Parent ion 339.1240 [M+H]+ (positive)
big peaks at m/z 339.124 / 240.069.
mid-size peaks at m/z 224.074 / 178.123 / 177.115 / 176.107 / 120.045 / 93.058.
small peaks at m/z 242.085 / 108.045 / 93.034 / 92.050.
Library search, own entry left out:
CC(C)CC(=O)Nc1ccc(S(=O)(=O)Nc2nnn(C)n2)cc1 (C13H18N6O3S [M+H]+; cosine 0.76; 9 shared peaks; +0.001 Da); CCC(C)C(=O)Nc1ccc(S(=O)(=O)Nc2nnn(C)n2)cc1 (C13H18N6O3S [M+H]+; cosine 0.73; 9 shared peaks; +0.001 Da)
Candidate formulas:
C15H21F3O3S (+1.1 ppm), C13H18N6O3S (+1.8 ppm), C12H22F4O4S (-2.3 ppm), C20H19ClN2O (-5.5 ppm), C14H24Cl2F4 (-7.1 ppm); 76 CHNOPSFCl formulas within 10 ppm
Molecular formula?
C13H18N6O3S
Peak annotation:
242.085 C11H16NO3S+, 240.069 C11H14NO3S+, 224.074 C11H14NO2S+, 178.123 C11H16NO+, 176.107 C11H14NO+, 120.045 C7H6NO+, 93.058 C6H7N+
Moieties:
amide; sulfonamide; benzene ring
Annotation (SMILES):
c1cc(NC(=O)C(C)(C)C)ccc1S(=O)(=O)Nc1nnn(C)n1
Which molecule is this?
2,2-dimethyl-N-{4-[(2-methyl-2H-1,2,3,4-tetrazol-5-yl)sulfamoyl]phenyl}propanamide
Which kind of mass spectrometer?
Bruker timsTOF Pro 2
CE:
20/40/60 eV combined
CCS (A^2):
188.2
